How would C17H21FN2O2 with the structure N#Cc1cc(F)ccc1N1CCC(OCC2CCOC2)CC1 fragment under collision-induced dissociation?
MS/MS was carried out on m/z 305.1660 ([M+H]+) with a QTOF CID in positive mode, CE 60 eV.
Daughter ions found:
#ProductMz, Abundance
95.030, 215
120.025, 115
122.041, 530
135.048, 63
147.036, 241
148.056, 52
149.052, 999
161.058, 67
185.064, 169
186.070, 114
187.068, 106
Ion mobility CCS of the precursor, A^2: 167.1
